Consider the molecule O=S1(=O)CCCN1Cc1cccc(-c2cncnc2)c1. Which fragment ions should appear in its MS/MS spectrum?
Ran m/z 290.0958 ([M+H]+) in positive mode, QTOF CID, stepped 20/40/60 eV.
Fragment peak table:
abundant [>30%]: m/z 170.0846 198.1033 290.0967
less abundant [5-30%]: m/z 115.0550 169.0770
low abundance [<5%]: m/z 116.0623 134.0278 142.0659 143.0733 155.0610
